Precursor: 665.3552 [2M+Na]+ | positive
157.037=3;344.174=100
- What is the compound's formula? C20H23N3O
- The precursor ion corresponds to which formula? C40H46N6NaO2+
- Fragment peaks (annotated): 344.174 C20H23N3NaO+
- How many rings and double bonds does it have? 11
- SMILES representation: O=C(NCc1ccccn1)N1CC2CCCCC21c1ccccc1
- What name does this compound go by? 6-phenyl-N-[(pyridin-2-yl)methyl]-7-azabicyclo[4.2.0]octane-7-carboxamide
- Instrument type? Bruker timsTOF Pro 2
- Collision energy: stepped 20/40/60 eV
- CCS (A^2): 254.3
